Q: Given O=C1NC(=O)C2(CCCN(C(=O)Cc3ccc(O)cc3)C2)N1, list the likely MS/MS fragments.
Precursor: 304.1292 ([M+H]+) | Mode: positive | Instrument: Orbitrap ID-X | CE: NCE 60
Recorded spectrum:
64.014 (24) | 70.065 (49) C4H8N+ | 79.054 (24) C6H7+ | 82.065 (23) C5H8N+ | 95.049 (45) C6H7O+ | 98.060 (63) C5H8NO+ | 99.019 (79) C3H3N2O2+ | 107.049 (1000) C7H7O+ | 125.071 (91) C6H9N2O+ | 141.066 (151) C6H9N2O2+ | 153.066 (33) C7H9N2O2+ | 166.005 (44) | 170.092 (76) C7H12N3O2+ | 207.032 (28)
